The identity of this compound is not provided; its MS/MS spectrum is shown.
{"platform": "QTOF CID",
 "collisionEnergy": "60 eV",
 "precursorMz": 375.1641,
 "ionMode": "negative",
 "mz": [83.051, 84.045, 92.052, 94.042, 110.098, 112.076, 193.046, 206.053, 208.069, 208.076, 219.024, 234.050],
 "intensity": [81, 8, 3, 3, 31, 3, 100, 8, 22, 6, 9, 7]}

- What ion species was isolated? [M-H]-
- Formula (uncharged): C19H22F2N4O2
- Does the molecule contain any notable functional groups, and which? urea; benzene ring; pyrazole; aryl fluoride
- Annotated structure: Cn1nc(-c2ccc(F)cc2F)cc1NC(=O)N1CCOCC2(CCC2)C1
